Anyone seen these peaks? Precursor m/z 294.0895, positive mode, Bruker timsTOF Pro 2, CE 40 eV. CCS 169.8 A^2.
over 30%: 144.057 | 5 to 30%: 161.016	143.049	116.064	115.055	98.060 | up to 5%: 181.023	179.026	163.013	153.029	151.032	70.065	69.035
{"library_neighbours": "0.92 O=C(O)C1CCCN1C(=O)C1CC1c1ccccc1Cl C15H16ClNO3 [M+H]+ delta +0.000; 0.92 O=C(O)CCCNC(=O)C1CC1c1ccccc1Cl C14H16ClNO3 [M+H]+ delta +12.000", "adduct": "[M+H]+", "formula": "C15H16ClNO3", "fragments": "161.016 C10H6Cl+; 143.049 C10H7O+; 116.064 C9H8+; 115.055 C9H7+; 98.060 C5H8NO+", "smiles": "O=C(O)C1CCN(C(=O)C2CC2c2cccc(Cl)c2)C1"}
